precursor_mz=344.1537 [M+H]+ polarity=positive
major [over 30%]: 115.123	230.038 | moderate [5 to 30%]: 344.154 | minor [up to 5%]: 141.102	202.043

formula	C17H21N5OS
fragments	230.038 C11H8N3OS+, 115.123 C6H15N2+
groups	tertiary amine; benzene ring; piperazine; thiazole
smiles	n1cnc2sc(C(c3ccccc3)N3CCN(CC)CC3)c(O)n12
instrument	Orbitrap ID-X
collision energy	20% (normalized)
